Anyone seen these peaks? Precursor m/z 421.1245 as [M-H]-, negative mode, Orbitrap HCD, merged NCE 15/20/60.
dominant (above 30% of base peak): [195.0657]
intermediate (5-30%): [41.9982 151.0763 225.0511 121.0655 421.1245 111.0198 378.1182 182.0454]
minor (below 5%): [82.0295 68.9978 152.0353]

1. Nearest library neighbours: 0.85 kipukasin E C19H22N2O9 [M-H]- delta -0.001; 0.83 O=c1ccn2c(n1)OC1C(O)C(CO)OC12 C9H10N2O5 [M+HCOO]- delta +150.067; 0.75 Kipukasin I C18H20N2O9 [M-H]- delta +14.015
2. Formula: C19H22N2O9
3. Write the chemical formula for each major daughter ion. 225.0511 C9H9N2O5-, 195.0657 C10H11O4-, 151.0763 C9H11O2-, 121.0655 C8H9O-, 41.9982 CNO-
4. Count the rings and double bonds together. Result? 10
5. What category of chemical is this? Pyrimidine nucleosides
6. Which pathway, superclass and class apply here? Carbohydrates > Nucleosides
7. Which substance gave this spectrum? kipukasin D
8. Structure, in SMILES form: COc1cc(C)c(C(=O)OC2C(CO)OC(n3ccc(=O)[nH]c3=O)C2O)c(OC)c1
9. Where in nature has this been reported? Aspergillus versicolor
